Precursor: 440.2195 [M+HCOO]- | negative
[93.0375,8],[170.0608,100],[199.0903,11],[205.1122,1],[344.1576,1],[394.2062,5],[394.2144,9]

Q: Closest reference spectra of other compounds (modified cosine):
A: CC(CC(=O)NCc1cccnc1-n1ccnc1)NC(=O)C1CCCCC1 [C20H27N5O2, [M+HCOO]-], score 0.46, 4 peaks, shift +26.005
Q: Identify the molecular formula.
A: C23H29N3O3
Q: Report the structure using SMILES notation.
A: O=C(NCc1ccc(Oc2ccccc2)nc1)NC1CCC2(CCOCC2)CC1
Q: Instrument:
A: Bruker timsTOF Pro 2
Q: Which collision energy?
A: 40 eV
Q: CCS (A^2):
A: 219.9
